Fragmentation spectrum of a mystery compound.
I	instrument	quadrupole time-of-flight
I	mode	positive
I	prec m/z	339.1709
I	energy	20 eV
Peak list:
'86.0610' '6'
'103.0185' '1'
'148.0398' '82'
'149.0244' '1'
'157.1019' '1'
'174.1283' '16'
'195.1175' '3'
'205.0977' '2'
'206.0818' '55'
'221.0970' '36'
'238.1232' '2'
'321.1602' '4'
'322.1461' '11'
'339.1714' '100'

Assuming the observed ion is [M+H]+, M is 339.1709 - 1.0073 = 338.1636 Da.
For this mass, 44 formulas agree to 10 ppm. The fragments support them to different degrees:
C17H23FN2O4 -1.7 ppm, 77%
C20H22N2O3 +1.7 ppm, 97%
C17H26N2O3S -8.3 ppm, 72%
Taking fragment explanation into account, C20H22N2O3 ranks highest (+1.7 ppm; RDBE 11).
Taking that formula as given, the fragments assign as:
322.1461 C20H20NO3+, loss of ammonia (H3N)
321.1602 C20H21N2O2+, loss of water (H2O)
221.0970 C16H13O+, loss of C4H10N2O2
206.0818 C11H12NO3+, loss of C9H11N
174.1283 C12H16N+, loss of C8H7NO3
148.0398 C8H6NO2+, loss of C12H17NO
86.0610 C4H8NO+, loss of C16H15NO2
Give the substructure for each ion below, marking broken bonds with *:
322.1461 *C(=O)c1ccc(C(=O)N2CC(c3ccccc3C)OCC2C)cc1
321.1602 *CC(C)N(CC(*)c1ccccc1C)C(=O)c1ccc(C(N)=O)cc1
148.0398 *C(=O)c1ccc(C(N)=O)cc1
Annotation: Cc1ccccc1C1CN(C(=O)c2ccc(C(N)=O)cc2)C(C)CO1, C20H22N2O3
This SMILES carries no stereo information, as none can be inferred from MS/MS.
